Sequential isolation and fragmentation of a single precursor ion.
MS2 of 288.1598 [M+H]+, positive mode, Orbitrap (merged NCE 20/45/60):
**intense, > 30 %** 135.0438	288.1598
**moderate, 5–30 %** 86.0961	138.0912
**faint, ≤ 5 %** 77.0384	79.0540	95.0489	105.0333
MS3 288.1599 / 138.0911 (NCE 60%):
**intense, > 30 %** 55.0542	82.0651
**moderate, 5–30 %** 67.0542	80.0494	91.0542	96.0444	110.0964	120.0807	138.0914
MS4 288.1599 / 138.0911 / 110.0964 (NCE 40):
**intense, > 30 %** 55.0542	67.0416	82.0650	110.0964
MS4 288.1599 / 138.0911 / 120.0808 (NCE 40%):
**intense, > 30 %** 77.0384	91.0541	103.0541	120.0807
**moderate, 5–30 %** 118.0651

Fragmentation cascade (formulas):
C17H22NO3+, minus C9H10O2 gives C8H12NO+, minus CO gives C7H12N+
C17H22NO3+, minus C9H10O2 gives C8H12NO+, minus H2O gives C8H10N+
formula: C17H21NO3
np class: Alkaloids / Lysine alkaloids / Piperidine alkaloids
smiles: O=C(C=CCCc1ccc2c(c1)OCO2)N1CCCCC1
name: Piperanine
